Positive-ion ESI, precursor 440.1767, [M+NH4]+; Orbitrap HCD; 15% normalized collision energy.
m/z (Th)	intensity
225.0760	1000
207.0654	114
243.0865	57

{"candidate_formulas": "C17H17F3N8O2 (+0.5 ppm), C12H29ClFN6O3PS (-0.8 ppm), C17H26O12 (+1.1 ppm), C29H23ClO (-2.1 ppm); 105 CHNOPSFCl formulas within 5 ppm", "formula": "C17H26O12", "class": "Lipids and lipid-like molecules > Prenol lipids > Terpene glycosides", "groups": "ester, alcohol, methoxy, glycoside", "smiles": "COC(=O)C1=COC(OC2OC(CO)C(O)C(O)C2O)C2C1(O)CC(O)C2(C)O", "name": "Lamiide", "reported_from": "Phyla dulcis, Phlomis linearis and 18 more"}
